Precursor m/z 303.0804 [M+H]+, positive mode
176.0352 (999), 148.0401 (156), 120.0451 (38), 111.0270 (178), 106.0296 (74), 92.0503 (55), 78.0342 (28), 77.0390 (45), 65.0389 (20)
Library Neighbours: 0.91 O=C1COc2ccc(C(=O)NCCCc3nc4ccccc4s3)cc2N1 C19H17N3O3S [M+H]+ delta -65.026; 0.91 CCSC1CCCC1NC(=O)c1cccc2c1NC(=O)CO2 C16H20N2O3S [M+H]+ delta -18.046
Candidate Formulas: C15H14N2O3S (+2.0 ppm), C13H11FN6S (-6.2 ppm), C17H12F2O3 (-7.7 ppm); 59 CHNOPSFCl formulas within 10 ppm
Formula: C15H14N2O3S
Smiles: O=C1COc2cc(C(=O)NCCc3ccsc3)ccc2N1
Instrument: Bruker timsTOF Pro 2
Collision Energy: 20/40/60 eV combined
Ccs: 170.2
